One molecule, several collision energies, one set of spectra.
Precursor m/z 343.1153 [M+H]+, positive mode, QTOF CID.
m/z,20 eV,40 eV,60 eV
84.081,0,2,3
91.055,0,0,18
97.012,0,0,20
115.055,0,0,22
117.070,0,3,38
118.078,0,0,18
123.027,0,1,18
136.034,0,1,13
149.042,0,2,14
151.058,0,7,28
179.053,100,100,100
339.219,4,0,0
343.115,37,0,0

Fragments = 179.053 C10H11OS+, 151.058 C9H11S+, 149.042 C9H9S+, 136.034 C8H8S+, 123.027 C7H7S+, 97.012 C5H5S+
Formula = C15H22N2O3S2
Smiles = c12c(C(=O)N3CCC(S(N)(=O)=O)CC3)csc1CC(C)CC2
